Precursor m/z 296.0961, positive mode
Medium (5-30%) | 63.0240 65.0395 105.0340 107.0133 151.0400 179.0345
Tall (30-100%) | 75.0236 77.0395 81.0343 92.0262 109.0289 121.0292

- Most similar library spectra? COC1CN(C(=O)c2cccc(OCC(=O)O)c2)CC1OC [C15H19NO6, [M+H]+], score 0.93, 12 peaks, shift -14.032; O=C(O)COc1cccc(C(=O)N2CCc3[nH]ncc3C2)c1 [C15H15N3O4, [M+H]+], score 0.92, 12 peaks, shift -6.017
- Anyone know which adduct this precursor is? [M+H]+
- How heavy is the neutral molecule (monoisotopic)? 295.0878
- Candidate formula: C14H17NO4S
- Total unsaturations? 7
- Please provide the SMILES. CC1CN(C(=O)c2cccc(OCC(=O)O)c2)CCS1
- MS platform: Bruker timsTOF Pro 2
- Which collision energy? 60 eV
- Collision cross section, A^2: 167.7
